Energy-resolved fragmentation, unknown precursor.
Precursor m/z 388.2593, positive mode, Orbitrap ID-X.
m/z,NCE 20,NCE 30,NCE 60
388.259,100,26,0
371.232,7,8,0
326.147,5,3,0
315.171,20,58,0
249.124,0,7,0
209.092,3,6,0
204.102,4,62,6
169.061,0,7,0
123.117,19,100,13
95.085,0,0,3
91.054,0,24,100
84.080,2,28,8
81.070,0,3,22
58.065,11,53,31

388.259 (C22H34N3O3+) is most intense at low collision energy but is overtaken by 91.054 (C7H7+) at high collision energy.
{"adduct": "[M+H]+", "fragments": "315.171 C18H23N2O3+; 204.102 C12H14NO2+; 123.117 C9H15+; 91.054 C7H7+; 84.080 C5H10N+; 81.070 C6H9+; 58.065 C3H8N+", "formula": "C22H33N3O3", "smiles": "CC1OCC(=O)N(Cc2ccccc2)C1C(=O)NC1CC(C)(C)NC(C)(C)C1"}
